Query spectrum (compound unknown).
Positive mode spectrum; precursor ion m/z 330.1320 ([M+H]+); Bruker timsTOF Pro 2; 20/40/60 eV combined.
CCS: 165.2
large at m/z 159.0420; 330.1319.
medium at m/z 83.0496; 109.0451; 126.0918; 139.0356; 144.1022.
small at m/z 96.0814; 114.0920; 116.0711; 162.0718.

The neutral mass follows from [M+H]+ as 330.1320 - 1.0073 = 329.1247 Da.
51 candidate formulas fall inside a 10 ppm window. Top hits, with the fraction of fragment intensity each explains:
C11H24FN3O3S2 +1.3 ppm, 85%
C16H18F3NO3 +2.6 ppm, 100%
C10H20FN3O8 +3.9 ppm, 85%
C9H21FN5O5P -5.2 ppm, 89%
C10H19F3N5O2P +5.7 ppm, 91%
C16H18F3NO3 (+2.6 ppm, RDBE 7) gives the best fit to the product ions.
Proposed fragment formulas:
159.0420 C8H6F3+, loss of C8H13NO3
144.1022 C7H14NO2+, loss of C9H5F3O
139.0356 C8H5F2+, loss of C8H14FNO3
126.0918 C7H12NO+, loss of C9H7F3O2
109.0451 C7H6F+, loss of C9H13F2NO3
83.0496 C5H7O+, loss of C11H12F3NO2
In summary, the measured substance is O=C(Cc1ccccc1C(F)(F)F)N1CCOCC12CCOC2, of composition C16H18F3NO3.
